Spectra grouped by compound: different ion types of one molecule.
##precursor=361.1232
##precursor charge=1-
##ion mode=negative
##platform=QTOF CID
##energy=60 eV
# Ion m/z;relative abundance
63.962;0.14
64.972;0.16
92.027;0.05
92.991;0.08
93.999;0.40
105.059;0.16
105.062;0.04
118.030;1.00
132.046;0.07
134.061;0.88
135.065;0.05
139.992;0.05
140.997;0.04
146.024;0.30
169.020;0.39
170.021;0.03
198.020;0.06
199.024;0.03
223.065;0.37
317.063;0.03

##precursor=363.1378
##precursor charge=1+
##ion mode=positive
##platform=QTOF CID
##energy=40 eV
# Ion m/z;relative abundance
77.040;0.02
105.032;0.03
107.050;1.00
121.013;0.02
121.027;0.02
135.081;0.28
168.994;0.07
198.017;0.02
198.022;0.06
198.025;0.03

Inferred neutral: 362.1305 from 361.1232 as [M-H]-; 362.1305 from 363.1378 as [M+H]+
- Deduce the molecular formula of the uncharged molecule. C18H22N2O4S
- Major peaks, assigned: from the [M-H]- precursor, 169.020 C7H7NO2S-, 134.061 C8H8NO-, 105.059 C7H7N-, 93.999 CH4NO2S-, 64.972 HO2S-
- Substance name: N-[(4-ethoxyphenyl)methyl]-N-methyl-3-(methylsulfamoyl)benzamide
- Predicted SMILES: CN(Cc1ccc(OCC)cc1)C(=O)c1cccc(S(=O)(=O)NC)c1
